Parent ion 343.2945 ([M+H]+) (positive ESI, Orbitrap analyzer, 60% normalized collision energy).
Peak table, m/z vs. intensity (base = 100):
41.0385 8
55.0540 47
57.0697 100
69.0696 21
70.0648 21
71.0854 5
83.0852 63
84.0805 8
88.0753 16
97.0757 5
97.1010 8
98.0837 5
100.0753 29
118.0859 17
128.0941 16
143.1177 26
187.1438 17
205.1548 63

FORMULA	C19H38N2O3
SMILES	CC(C)(C)C1CCC(OCC(O)CN2CCN(CCO)CC2)CC1
